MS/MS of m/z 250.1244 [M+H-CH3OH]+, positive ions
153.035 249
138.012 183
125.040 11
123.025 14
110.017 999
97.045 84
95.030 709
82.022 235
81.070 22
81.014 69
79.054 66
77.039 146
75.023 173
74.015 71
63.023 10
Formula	C15H20FNO3
Diagnostic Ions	77.039 = phenyl
Smiles	COCC1(CCNC(=O)c2cc(F)ccc2OC)CC1
Name	5-fluoro-2-methoxy-N-{2-[1-(methoxymethyl)cyclopropyl]ethyl}benzamide
Instrument	Bruker timsTOF Pro 2
Collision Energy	60 eV
Ccs	154.5
